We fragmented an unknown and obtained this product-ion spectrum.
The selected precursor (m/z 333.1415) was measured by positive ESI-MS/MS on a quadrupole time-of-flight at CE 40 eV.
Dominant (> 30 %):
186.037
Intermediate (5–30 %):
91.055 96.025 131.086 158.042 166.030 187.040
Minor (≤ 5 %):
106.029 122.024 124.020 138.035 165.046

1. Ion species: [M+H]+
2. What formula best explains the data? C18H18F2N2O2
3. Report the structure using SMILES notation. CC1c2ccccc2CCN1C(=O)c1cccnc1OCC(F)F
